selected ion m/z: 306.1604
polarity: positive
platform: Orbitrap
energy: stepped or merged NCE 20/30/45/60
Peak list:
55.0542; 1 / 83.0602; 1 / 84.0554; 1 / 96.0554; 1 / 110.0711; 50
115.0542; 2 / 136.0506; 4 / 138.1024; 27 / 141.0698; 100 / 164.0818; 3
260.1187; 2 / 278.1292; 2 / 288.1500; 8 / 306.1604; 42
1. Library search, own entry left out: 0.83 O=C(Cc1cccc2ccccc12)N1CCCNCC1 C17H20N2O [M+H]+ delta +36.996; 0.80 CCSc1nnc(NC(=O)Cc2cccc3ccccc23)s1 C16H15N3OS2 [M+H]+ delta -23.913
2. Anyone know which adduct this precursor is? [M+H]+
3. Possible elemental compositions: C19H19N3O (+1.0 ppm), C16H20FN3O2 (-2.7 ppm), C7H22F2N7O2P (-3.1 ppm), C11H23N5O3S (+3.2 ppm); 12 CHNOPSFCl formulas within 5 ppm
4. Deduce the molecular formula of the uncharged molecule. C19H19N3O
5. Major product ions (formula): 288.1500 C19H18N3+; 164.0818 C8H10N3O+; 141.0698 C11H9+; 138.1024 C7H12N3+; 136.0506 C6H6N3O+; 110.0711 C5H8N3+
6. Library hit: CDK5 inhibitor 20-223
7. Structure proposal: n1[nH]c(C2CCC2)cc1NC(=O)Cc1ccc2ccccc2c1
